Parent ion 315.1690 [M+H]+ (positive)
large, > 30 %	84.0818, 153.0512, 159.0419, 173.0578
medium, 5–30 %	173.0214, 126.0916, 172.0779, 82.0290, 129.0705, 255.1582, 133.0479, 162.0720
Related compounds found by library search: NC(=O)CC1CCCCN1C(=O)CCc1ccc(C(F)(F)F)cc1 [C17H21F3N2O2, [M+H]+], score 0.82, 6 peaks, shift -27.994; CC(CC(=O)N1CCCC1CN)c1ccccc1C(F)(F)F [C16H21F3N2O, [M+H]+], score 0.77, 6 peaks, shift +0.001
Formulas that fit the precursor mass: C16H21F3N2O (+3.6 ppm), C9H18F4N8 (+8.5 ppm), C15H29ClF2S (-9.3 ppm); 33 CHNOPSFCl formulas within 10 ppm
What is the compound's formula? C16H21F3N2O
What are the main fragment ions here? 173.0578 C9H8F3+, 159.0419 C8H6F3+, 153.0512 C9H7F2+, 126.0916 C7H12NO+, 84.0818 C5H10N+
Tentative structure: CC(CC(=O)N1CCCC(N)C1)c1ccccc1C(F)(F)F
Instrument: Bruker timsTOF Pro 2
Which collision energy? 40 eV
CCS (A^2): 166.0
